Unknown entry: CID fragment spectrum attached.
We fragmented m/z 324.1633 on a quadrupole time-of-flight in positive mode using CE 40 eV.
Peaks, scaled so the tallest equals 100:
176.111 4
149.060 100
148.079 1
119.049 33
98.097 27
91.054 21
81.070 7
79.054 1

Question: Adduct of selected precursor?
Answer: [M+H]+
Question: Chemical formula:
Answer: C17H25NO3S
Question: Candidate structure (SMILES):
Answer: CCS(=O)C1CCCCC1NC(C)c1ccc2c(c1)OCO2
